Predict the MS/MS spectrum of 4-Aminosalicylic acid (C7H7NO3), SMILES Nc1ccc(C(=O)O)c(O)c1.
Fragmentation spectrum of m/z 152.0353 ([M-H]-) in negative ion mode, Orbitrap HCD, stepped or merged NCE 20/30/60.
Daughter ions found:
+++ [> 30 %]: m/z 108.045 152.035
++ [5–30 %]: m/z 40.019 66.034 67.018
+ [≤ 5 %]: m/z 41.003 41.998 65.998
